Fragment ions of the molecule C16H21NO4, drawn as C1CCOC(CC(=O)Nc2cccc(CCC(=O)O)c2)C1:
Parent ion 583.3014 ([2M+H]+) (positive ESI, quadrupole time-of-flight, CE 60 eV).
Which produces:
77.040 3 C6H5+
85.065 100 C5H9O+
107.068 6
120.080 13 C8H10N+
127.075 7 C7H11O2+
148.076 55 C9H10NO+
166.088 4 C9H12NO2+
190.097 6
Ion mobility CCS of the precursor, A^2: 234.7
